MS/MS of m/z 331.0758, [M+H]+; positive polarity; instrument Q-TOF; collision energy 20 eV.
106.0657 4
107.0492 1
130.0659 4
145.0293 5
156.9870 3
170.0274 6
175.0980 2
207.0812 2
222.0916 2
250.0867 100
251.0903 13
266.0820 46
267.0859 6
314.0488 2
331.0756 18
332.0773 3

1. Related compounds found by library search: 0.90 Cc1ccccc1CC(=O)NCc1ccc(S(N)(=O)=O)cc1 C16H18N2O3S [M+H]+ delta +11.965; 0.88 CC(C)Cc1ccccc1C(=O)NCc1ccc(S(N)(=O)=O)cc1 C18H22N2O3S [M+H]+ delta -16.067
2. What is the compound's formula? C16H14N2O4S
3. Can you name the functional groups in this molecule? amide, sulfonamide, benzene ring, furan
4. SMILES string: NS(=O)(=O)c1ccc(CNC(=O)c2cc3ccccc3o2)cc1
5. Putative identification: N-[(4-sulfamoylphenyl)methyl]-1-benzofuran-2-carboxamide
